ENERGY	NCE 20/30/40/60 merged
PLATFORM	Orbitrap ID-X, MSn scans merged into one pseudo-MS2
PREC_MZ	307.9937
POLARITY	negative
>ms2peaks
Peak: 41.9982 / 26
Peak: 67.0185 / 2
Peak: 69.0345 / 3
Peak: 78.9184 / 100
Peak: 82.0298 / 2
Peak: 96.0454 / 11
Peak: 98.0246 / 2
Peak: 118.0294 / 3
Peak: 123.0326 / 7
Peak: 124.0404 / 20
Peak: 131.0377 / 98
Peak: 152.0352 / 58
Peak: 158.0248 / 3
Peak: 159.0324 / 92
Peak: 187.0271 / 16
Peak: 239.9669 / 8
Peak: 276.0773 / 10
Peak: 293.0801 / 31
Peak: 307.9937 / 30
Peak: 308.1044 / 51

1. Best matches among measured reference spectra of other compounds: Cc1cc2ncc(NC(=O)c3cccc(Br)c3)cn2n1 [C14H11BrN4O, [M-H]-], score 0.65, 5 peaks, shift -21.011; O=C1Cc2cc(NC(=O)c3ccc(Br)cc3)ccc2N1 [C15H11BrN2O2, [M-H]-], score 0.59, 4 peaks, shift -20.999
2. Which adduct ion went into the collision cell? [M-H]-
3. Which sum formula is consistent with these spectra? C13H12BrNO3
4. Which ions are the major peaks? 239.9669 C9H7BrNO2-; 152.0352 C7H6NO3-; 131.0377 C8H5NO-; 124.0404 C6H6NO2-; 96.0454 C5H6NO-; 78.9184 Br-; 41.9982 CNO-
5. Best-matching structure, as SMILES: O=C(NCC(O)c1ccoc1)c1ccccc1Br
